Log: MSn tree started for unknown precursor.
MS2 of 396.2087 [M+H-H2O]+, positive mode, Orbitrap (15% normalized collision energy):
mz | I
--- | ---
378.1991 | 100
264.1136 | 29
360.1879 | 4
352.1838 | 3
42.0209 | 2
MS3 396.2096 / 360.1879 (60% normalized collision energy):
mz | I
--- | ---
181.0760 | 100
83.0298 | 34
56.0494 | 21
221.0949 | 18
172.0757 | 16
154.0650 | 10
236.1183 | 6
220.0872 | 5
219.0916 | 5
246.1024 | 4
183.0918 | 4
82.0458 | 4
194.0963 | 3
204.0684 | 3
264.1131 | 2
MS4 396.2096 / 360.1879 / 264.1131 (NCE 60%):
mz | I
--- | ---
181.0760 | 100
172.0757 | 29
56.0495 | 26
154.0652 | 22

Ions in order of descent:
C21H27BN3O4+, minus H4O2 gives C21H23BN3O2+, minus C5H9BO gives C16H14N3O+
{"formula": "C21H28BN3O5", "name": "Delanzomib", "smiles": "CC(C)CC(NC(=O)C(NC(=O)c1cccc(-c2ccccc2)n1)C(C)O)B(O)O"}
